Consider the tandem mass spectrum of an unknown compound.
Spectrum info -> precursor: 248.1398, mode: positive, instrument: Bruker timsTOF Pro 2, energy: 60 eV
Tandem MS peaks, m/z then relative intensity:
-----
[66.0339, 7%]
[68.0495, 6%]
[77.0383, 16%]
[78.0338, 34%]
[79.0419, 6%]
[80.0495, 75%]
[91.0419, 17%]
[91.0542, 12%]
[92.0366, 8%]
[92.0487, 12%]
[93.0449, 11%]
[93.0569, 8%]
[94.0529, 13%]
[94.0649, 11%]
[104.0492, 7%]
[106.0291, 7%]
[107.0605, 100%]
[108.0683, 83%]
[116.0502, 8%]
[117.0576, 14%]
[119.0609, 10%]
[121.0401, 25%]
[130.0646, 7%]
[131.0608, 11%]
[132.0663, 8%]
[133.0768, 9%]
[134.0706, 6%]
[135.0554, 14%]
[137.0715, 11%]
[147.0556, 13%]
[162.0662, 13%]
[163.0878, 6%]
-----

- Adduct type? [M+H]+
- Any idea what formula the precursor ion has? C13H18N3O2+
- Loss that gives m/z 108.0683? C7H10NO2
- What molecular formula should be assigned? C13H17N3O2
- Structural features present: amide, aniline nitrogen, pyridine, morpholine
- Report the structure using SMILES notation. CNc1ccc(C(=O)N2CCOCC23CC3)cn1
- Proper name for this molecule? N-methyl-5-{7-oxa-4-azaspiro[2.5]octane-4-carbonyl}pyridin-2-amine
